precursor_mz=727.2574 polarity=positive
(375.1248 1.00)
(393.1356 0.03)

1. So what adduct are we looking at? [2M+Na]+
2. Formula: C16H18F2N4O3
3. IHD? 9
4. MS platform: Bruker timsTOF Pro 2
5. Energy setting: 20 eV
6. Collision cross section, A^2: 247.8
